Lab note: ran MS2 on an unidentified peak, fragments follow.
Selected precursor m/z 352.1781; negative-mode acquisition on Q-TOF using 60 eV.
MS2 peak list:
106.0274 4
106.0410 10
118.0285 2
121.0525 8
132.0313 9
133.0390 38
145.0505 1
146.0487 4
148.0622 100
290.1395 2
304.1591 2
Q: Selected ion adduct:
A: [M+HCOO]-
Q: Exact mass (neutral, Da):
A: 307.1797
Q: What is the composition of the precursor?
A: C19H22N5O2-
Q: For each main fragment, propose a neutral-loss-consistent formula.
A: 148.0622 C6H6N5-; 146.0487 C6H4N5-; 132.0313 C5H2N5-; 121.0525 C5H5N4-
Q: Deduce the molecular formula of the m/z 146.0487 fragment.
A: C6H4N5-
Q: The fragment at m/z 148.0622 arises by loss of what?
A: C13H16O2
Q: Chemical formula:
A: C18H21N5
Q: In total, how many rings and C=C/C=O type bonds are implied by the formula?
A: 11
Q: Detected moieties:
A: benzene ring, pyrazole, pyrimidine
Q: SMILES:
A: Cn1cc2c(NC3CCCC(c4ccccc4)C3)ncnc2n1
